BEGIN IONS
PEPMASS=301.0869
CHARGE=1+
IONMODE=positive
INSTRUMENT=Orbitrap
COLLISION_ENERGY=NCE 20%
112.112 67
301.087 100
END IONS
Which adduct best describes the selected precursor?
[M+H]+
Molecular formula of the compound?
C14H18Cl2N2O
Top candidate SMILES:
CC1CCN(CC(=O)Nc2cc(Cl)cc(Cl)c2)CC1
